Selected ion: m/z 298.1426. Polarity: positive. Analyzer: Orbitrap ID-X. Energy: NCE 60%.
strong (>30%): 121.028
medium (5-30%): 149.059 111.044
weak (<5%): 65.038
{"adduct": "[M+H-H2O]+", "formula": "C18H21NO4", "smiles": "CCOc1ccc(C(=O)NCC(O)(c2ccco2)C2CC2)cc1"}
